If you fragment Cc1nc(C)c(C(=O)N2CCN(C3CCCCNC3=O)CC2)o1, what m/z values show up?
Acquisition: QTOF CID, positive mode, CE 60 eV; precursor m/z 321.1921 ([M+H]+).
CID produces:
96.0449 -- 1.000 "C5H6NO+"
84.0812 -- 0.713 "C5H10N+"
124.0401 -- 0.295 "C6H6NO2+"
97.0769 -- 0.256 "C5H9N2+"
193.0978 -- 0.141 "C10H13N2O2+"
68.0503 -- 0.127 "C4H6N+"
167.0824 -- 0.073 "C8H11N2O2+"
83.0612 -- 0.054 "C4H7N2+"
122.0606 -- 0.048 "C7H8NO+"
123.0921 -- 0.042 "C7H11N2+"
86.0970 -- 0.040 "C5H12N+"
Ion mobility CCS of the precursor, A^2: 182.3
